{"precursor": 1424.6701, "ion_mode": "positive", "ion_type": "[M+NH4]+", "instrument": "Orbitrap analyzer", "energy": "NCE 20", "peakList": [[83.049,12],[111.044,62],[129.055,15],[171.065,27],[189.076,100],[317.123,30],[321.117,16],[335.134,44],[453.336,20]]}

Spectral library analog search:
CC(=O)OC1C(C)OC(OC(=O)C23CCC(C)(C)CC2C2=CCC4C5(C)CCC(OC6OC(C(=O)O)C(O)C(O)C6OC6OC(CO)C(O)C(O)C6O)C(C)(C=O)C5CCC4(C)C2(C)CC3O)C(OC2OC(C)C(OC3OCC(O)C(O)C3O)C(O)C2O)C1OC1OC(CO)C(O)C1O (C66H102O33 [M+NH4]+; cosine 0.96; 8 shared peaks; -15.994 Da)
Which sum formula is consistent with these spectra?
C66H102O32
Fragmentation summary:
189.076 C8H13O5+, 171.065 C8H11O4+, 129.055 C6H9O3+, 83.049 C5H7O+
Sum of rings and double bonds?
16
Output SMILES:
CC(=O)OC1C(C)OC(OC(=O)C23CCC(C)(C)CC2C2=CCC4C5(C)CCC(OC6OC(C(=O)O)C(O)C(O)C6OC6OC(CO)C(O)C(O)C6O)C(C)(C=O)C5CCC4(C)C2(C)CC3)C(OC2OC(C)C(OC3OCC(O)C(O)C3O)C(O)C2O)C1OC1OC(CO)C(O)C1O
